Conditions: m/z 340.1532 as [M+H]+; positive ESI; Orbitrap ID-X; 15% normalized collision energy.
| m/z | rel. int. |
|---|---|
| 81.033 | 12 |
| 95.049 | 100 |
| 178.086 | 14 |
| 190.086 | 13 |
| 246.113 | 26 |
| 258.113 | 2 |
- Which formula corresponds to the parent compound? C20H21NO4
- Molecular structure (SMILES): Cc1cccc(OCC(=O)N(Cc2ccco2)Cc2ccc(C)o2)c1
